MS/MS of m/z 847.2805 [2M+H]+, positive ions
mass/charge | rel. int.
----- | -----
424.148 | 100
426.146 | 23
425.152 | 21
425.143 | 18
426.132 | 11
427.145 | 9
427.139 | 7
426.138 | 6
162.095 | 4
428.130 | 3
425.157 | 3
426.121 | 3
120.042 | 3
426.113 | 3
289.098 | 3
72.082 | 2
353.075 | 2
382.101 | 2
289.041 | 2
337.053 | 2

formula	C20H26ClN3O3S
smiles	CCN(CC)S(=O)(=O)c1cc(NC(=O)C(c2ccncc2)C(C)C)ccc1Cl
name	N-[4-chloro-3-(diethylsulfamoyl)phenyl]-3-methyl-2-(pyridin-4-yl)butanamide
instrument	Bruker timsTOF Pro 2
collision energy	60 eV
ccs	273.0
